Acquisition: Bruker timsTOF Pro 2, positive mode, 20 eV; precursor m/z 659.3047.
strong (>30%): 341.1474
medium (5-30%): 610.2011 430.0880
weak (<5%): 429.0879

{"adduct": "[2M+Na]+", "formula": "C17H22N2O4", "fragments": "341.1474 C17H22N2NaO4+"}
